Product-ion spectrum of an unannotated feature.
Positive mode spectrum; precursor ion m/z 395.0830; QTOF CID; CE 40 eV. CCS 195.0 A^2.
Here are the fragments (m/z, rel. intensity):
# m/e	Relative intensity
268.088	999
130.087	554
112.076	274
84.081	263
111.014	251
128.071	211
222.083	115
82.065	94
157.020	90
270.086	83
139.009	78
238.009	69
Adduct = [M+H]+
Formula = C18H19ClN2O4S
Smiles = CC1(C(=O)O)CCN(C(=O)Cc2csc(COc3ccc(Cl)cc3)n2)C1
Name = 1-(2-{2-[(4-chlorophenoxy)methyl]-1,3-thiazol-4-yl}acetyl)-3-methylpyrrolidine-3-carboxylic acid
